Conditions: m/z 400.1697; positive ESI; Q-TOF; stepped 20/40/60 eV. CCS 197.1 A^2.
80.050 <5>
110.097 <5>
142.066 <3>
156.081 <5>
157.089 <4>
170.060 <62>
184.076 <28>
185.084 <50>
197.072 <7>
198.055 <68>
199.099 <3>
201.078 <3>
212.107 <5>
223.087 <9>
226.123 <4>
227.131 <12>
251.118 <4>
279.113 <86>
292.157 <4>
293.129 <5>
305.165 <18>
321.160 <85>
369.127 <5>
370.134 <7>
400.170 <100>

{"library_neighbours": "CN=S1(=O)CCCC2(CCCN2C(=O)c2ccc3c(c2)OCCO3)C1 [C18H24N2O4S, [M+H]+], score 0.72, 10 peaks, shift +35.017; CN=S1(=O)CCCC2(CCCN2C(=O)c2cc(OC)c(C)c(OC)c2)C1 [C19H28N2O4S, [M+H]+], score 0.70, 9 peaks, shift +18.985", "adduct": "[M+H]+", "neutral_mass": "399.1617", "formula": "C21H25N3O3S", "smiles": "CN=S1(=O)CCCC2(CCCN2C(=O)c2cccc(Oc3ccccn3)c2)C1"}
